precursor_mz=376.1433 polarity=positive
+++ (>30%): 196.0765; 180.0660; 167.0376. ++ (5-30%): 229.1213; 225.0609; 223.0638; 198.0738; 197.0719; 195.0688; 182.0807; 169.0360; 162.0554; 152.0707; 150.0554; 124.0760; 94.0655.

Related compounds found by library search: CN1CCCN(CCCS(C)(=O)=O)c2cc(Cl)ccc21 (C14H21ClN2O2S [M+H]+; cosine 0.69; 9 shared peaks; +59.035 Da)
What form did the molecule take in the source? [M+H]+
Deduce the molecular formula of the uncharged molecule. C19H22ClN3O3
Which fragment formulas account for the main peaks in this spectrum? 223.0638 C11H12ClN2O+, 195.0688 C10H12ClN2+, 182.0807 C9H12NO3+, 180.0660 C9H10NO3+, 167.0376 C8H8ClN2+, 152.0707 C8H10NO2+, 150.0554 C8H8NO2+, 124.0760 C7H10NO+
Name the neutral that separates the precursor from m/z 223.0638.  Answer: C8H11NO2
How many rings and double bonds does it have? 10
Assigned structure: CN1CCCN(C(=O)c2coc(C3CCOCC3)n2)c2cc(Cl)ccc21
Can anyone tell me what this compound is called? 7-chloro-1-methyl-5-[2-(oxan-4-yl)-1,3-oxazole-4-carbonyl]-2,3,4,5-tetrahydro-1H-1,5-benzodiazepine
MS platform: Bruker timsTOF Pro 2
Energy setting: 40 eV
CCS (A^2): 187.1
